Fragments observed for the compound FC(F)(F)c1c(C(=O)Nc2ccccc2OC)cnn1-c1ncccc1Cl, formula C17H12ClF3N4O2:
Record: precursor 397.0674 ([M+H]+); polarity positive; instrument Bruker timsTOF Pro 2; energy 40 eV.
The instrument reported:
# Strong
274.000 [C10H4ClF3N3O+]
# Medium
111.995 179.001 246.005 [C9H4ClF3N3+] 253.993
# Weak
206.994 225.998 [C9H3ClF2N3+]
CCS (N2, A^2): 181.2
